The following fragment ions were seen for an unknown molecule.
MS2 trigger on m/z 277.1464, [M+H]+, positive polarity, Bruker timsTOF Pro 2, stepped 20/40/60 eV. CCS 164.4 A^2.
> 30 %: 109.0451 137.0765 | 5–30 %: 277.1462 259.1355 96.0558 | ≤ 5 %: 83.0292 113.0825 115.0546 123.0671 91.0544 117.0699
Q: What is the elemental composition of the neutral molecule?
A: C14H17FN4O
Q: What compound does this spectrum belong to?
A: 2-(2-fluorophenyl)-2-methyl-N-[(5-methyl-1H-1,2,4-triazol-3-yl)methyl]propanamide
Q: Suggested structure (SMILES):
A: Cc1nc(CNC(=O)C(C)(C)c2ccccc2F)n[nH]1
